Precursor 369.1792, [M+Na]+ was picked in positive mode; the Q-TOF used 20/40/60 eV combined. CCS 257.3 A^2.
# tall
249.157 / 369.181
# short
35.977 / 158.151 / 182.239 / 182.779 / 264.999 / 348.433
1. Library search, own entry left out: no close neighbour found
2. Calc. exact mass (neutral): 346.1893
3. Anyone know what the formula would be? C19H26N2O4
4. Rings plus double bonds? 8
5. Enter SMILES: CCC(NC(=O)C1CCCN1C(=O)c1ccccc1O)C1CCCO1
